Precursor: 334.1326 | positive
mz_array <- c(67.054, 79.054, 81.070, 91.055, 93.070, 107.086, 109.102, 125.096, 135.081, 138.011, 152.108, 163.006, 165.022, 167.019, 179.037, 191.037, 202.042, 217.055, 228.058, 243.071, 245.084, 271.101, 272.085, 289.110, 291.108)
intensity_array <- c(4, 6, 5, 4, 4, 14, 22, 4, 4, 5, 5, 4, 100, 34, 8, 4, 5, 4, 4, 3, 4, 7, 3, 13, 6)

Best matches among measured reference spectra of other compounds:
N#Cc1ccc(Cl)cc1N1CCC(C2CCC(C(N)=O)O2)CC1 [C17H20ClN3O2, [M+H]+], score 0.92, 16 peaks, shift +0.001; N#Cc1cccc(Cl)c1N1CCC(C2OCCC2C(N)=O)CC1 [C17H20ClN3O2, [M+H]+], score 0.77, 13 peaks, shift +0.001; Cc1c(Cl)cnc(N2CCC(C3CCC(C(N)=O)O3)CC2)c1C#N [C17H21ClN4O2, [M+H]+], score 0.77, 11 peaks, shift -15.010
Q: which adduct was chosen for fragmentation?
[M+H]+
Possible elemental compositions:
C14H21ClFN3O3 (-0.7 ppm), C17H20ClN3O2 (+2.8 ppm), C14H20FNO7 (+8.8 ppm); 57 CHNOPSFCl formulas within 10 ppm
Anyone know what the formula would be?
C17H20ClN3O2
What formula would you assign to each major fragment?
289.110 C16H18ClN2O+, 179.037 C9H8ClN2+, 165.022 C8H6ClN2+, 109.102 C8H13+, 107.086 C8H11+
Anyone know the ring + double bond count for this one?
9
Annotated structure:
N#Cc1cc(Cl)ccc1N1CCC(C2CCC(C(N)=O)O2)CC1
MS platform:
Bruker timsTOF Pro 2
CE:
40 eV
CCS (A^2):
170.9
